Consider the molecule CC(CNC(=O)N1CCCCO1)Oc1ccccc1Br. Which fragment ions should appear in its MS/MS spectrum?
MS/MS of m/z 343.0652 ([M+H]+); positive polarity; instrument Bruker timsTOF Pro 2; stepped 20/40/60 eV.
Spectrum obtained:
86.061 | 22 = C4H8NO+; 88.077 | 8 = C4H10NO+; 114.056 | 18 = C5H8NO2+; 128.108 | 4; 171.113 | 100 = C8H15N2O2+; 343.066 | 15 = C14H20BrN2O3+
CCS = 166.3
